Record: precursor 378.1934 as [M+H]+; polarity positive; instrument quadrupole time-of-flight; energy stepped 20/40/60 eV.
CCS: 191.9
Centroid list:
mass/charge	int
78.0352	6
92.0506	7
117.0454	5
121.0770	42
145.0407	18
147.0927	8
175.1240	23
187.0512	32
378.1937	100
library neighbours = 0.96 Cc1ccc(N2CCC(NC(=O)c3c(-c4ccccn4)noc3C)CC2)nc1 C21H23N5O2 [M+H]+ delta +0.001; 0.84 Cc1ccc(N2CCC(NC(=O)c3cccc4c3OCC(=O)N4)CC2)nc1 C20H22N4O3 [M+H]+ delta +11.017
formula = C21H23N5O2
fragments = 187.0512 C10H7N2O2+; 175.1240 C11H15N2+; 121.0770 C7H9N2+
rdbe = 13
smiles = Cc1cccc(N2CCC(NC(=O)c3c(-c4ccccn4)noc3C)CC2)n1
